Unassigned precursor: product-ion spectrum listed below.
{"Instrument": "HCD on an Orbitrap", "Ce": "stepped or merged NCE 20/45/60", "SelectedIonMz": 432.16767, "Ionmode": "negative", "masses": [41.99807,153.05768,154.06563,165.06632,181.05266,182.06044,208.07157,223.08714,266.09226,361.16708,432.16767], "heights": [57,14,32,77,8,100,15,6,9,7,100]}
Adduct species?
[M-H]-
Ion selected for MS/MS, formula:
C23H22N5O4-
Peak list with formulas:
361.16708 C21H21N4O2-, 266.09226 C15H12N3O2-, 223.08714 C14H11N2O-, 208.07157 C9H10N3O3-, 165.06632 C8H9N2O2-, 41.99807 CNO-
What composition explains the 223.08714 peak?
C14H11N2O-
The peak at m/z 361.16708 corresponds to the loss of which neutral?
C2HNO2
List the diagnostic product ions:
41.99807 = cyanate
Composition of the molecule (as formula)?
C23H23N5O4
Structural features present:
amide, imide, urea, benzene ring, pyridine
Resolved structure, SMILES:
Cc1ccc(-c2cc(C(=O)NCC3CCCC34NC(=O)NC4=O)c3c(C)noc3n2)cc1
